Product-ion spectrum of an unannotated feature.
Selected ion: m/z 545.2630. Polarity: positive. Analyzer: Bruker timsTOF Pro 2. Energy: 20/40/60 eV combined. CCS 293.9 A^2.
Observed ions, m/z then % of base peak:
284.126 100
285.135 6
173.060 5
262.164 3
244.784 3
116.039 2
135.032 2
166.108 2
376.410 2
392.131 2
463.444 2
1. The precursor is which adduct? [2M+Na]+
2. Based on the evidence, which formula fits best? C15H19NO3
3. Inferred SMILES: CCc1ccc(C(=O)N(CC(=O)O)CC2CC2)cc1
